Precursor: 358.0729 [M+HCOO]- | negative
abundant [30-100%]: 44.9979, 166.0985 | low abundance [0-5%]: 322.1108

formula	C14H17Cl2N3O
class	Benzenoids > Benzene and substituted derivatives > Halobenzenes
smiles	CCCCC(O)(Cn1cncn1)c1ccc(Cl)cc1Cl
name	Hexaconazole
instrument	Orbitrap ID-X
collision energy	20% (normalized)
